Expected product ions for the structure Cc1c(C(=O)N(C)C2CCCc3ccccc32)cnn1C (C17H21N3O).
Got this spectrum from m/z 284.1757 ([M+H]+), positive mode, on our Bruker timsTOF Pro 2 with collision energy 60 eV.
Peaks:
65.0386/26
82.0290/67
91.0549/999
97.0766/86
103.0552/29
115.0548/93
116.0628/199
123.0561/325
128.0627/26
129.0702/103
131.0863/262
CCS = 168.0
